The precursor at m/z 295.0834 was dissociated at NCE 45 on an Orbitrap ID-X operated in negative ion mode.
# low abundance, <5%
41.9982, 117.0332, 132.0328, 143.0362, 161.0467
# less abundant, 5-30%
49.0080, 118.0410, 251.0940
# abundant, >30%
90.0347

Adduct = [M-H]-
Neutral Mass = 296.0909
Precursor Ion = C15H11N4O3-
Fragments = 251.0940 C14H11N4O-; 118.0410 C6H4N3-; 117.0332 C6H3N3-
Neutral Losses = CO2 (carbon dioxide) to 251.0940
Diagnostic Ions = 41.9982 = cyanate
Formula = C15H12N4O3
Rdbe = 12
Groups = carboxylic acid; amide; benzene ring
Smiles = c1c(CNC(=O)c2ccc3n[nH]nc3c2)cccc1C(=O)O
